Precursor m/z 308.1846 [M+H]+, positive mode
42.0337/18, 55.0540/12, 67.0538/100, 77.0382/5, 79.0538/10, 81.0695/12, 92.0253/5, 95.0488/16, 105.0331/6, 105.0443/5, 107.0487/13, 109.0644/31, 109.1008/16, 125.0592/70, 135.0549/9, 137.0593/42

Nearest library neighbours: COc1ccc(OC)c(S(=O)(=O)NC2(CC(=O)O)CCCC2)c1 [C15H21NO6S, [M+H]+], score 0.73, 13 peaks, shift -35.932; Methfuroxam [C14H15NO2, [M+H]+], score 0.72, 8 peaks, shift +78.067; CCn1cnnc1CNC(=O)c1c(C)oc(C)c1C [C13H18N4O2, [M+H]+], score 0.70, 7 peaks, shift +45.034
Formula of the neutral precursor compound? C17H25NO4
Product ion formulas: 137.0593 C8H9O2+; 125.0592 C7H9O2+; 109.1008 C8H13+; 109.0644 C7H9O+; 107.0487 C7H7O+; 95.0488 C6H7O+; 67.0538 C5H7+; 42.0337 C2H4N+
Suggested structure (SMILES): COc1cccc(OCC(=O)NCC(O)C2CCCCC2)c1
Which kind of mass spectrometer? Orbitrap ID-X
Which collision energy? NCE 60
